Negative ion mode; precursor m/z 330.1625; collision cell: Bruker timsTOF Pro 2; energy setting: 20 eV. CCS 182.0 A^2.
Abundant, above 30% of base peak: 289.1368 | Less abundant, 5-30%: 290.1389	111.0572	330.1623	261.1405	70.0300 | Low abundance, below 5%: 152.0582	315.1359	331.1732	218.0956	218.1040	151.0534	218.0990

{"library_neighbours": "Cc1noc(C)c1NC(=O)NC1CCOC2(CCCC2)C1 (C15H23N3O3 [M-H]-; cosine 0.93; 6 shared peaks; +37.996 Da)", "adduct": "[M-H]-", "formula": "C18H22FN3O2", "fragments": "289.1368 C16H18FN2O2-", "neutral_losses": "C2H3N (acetonitrile) to 289.1368", "smiles": "Cc1noc(C)c1NC(=O)NC1(C(C)(C)c2ccc(F)cc2)CC1"}
